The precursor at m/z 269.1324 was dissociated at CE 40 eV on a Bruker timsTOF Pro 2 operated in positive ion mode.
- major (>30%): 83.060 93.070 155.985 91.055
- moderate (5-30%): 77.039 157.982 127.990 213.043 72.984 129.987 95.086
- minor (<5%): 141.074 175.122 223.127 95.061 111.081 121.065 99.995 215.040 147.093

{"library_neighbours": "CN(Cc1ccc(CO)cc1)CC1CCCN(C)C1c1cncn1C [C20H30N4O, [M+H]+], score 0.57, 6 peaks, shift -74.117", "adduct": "[M+H]+", "neutral_mass": "268.1245", "candidate_formulas": "C11H14F2N6 (+1.2 ppm), C13H20N2O2S (+2.1 ppm), C10H19ClF2N4 (-5.6 ppm), C15H21ClO2 (+7.9 ppm); 18 CHNOPSFCl formulas within 10 ppm", "formula": "C13H20N2O2S", "precursor_ion": "C13H21N2O2S+", "fragments": "223.127 C12H19N2S+, 175.122 C11H15N2+, 141.074 C8H13S+, 95.086 C7H11+, 93.070 C7H9+, 91.055 C7H7+, 83.060 C4H7N2+, 77.039 C6H5+", "neutral_losses": "CH2O2 (formic acid (or H2O + CO)) to 223.127", "rdbe": "5", "name": "1-(4-methyl-1H-pyrazol-1-yl)-4-[(methylsulfanyl)methyl]cyclohexane-1-carboxylic acid", "smiles": "CSCC1CCC(C(=O)O)(n2cc(C)cn2)CC1"}
